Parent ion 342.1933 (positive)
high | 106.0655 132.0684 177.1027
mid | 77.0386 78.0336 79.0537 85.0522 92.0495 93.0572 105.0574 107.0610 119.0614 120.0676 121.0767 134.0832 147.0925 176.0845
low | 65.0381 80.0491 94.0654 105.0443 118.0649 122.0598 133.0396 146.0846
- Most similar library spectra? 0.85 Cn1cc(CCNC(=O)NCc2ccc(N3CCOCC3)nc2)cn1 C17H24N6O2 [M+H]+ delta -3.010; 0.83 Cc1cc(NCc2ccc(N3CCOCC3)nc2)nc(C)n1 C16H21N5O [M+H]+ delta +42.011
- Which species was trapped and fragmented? [M+H]+
- MONOISOTOPIC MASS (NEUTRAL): 341.1852
- Formula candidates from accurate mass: C10H25ClFN9O (+1.6 ppm), C9H25FN9O2P (+2.2 ppm), C18H23N5O2 (+2.5 ppm), C13H21F2N9 (-8.1 ppm), C15H24F5N3 (-8.8 ppm); 32 CHNOPSFCl formulas within 10 ppm
- Molecular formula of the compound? C18H23N5O2
- Any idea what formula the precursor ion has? C18H24N5O2+
- Which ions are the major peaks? 177.1027 C10H13N2O+, 132.0684 C8H8N2+, 106.0655 C7H8N+
- What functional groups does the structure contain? urea, pyridine, morpholine
- Canonical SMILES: CC(NC(=O)NCc1ccc(N2CCOCC2)nc1)c1ccccn1
- Name: 3-{[6-(morpholin-4-yl)pyridin-3-yl]methyl}-1-[1-(pyridin-2-yl)ethyl]urea
- Instrument: Bruker timsTOF Pro 2
- Collision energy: 60 eV
- Collision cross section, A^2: 187.7
